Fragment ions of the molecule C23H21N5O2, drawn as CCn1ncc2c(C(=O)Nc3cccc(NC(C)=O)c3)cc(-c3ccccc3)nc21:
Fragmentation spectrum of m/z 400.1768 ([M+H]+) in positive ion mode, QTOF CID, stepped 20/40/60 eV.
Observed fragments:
m/z|intensidad|asignación
92.050|0.032|C6H6N+
110.060|0.040|
119.061|0.022|C7H7N2+
168.076|0.023|
194.073|0.161|C12H8N3+
195.080|0.095|
196.086|0.065|C12H10N3+
222.067|0.040|C13H8N3O+
222.103|0.308|C14H12N3+
224.117|0.036|C14H14N3+
250.098|0.087|C15H12N3O+
313.116|0.024|
330.135|0.109|C19H16N5O+
354.134|0.031|C21H16N5O+
355.142|0.026|
358.166|0.221|C21H20N5O+
372.145|0.066|C21H18N5O2+
382.166|0.096|C23H20N5O+
400.177|1.000|C23H22N5O2+
CCS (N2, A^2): 190.5
